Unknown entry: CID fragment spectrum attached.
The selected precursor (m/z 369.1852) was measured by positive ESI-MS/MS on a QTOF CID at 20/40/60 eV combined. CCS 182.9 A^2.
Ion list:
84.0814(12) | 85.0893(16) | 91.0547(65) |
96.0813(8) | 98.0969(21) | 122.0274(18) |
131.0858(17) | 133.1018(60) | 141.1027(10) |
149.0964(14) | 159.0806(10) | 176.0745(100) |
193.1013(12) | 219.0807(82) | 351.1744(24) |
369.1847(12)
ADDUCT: [M+H]+
FORMULA: C18H28N2O4S
GROUPS: amide; alcohol; sulfonamide; benzene ring; piperidine
SMILES: CC(c1ccccc1)C(C)(O)C(=O)NCC1CCN(S(C)(=O)=O)CC1
NAME: 2-hydroxy-N-[(1-methanesulfonylpiperidin-4-yl)methyl]-2-methyl-3-phenylbutanamide
